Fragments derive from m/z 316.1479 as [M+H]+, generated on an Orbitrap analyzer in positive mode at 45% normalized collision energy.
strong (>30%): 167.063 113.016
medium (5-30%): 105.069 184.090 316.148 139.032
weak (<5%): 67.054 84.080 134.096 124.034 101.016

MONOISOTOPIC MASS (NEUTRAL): 315.1405
Formula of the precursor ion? C17H22N3OS+
Main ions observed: 167.063 C8H11N2S+; 139.032 C6H7N2S+; 84.080 C5H10N+; 67.054 C5H7+
How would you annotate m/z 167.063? C8H11N2S+
Proposed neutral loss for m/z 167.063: C9H11NO
Any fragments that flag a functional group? 84.080 = tetrahydropyridinium (piperidine type)
Suggest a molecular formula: C17H21N3OS
Count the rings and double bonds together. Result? 9
Substructures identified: tertiary amine, pyridine, piperidine, thiazole
Elucidated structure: Cc1nc(C)c(CN2CC3CC(C2)c2cccc(=O)n2C3)s1
